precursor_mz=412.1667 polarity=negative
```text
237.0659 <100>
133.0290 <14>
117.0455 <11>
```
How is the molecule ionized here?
[M-H]-
Monoisotopic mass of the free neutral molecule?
413.1739
Which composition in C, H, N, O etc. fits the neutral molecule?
C25H23N3O3
What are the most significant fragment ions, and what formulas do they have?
237.0659 C14H9N2O2-; 133.0290 C8H5O2-; 117.0455 C7H5N2-
Structure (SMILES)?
CCc1cccc(C)c1NC(=O)COc1ccccc1C(=O)Nc1ccc(C#N)cc1
Which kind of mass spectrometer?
Orbitrap ID-X
Which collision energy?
30% (normalized)
